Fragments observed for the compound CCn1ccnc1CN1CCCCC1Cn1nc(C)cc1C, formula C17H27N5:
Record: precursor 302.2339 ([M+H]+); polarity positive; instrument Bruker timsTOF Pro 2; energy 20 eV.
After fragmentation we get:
# Big peaks, over 30%
109.0766 206.1661 302.2346
# Mid-size peaks, 5 to 30%
110.0969 205.1457
